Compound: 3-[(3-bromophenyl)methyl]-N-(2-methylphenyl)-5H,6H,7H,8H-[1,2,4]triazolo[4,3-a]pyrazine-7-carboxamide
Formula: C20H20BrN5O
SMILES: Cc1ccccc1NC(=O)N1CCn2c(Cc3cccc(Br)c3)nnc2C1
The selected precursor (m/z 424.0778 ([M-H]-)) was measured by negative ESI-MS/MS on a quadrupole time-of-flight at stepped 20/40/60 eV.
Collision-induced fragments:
30-100%: m/z 291.026 [C12H12BrN4-]
5-30%: m/z 78.920 [Br-] / 248.991 / 424.078 [C20H19BrN5O-]
CCS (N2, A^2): 195.4
